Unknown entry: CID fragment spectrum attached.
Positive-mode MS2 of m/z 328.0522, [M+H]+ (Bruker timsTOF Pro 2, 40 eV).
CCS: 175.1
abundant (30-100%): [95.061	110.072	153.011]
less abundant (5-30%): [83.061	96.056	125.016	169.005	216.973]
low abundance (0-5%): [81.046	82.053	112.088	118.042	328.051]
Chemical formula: C13H14ClN3O3S. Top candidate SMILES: Cn1nccc1CNS(=O)(=O)c1cc(Cl)cc2c1OCC2.
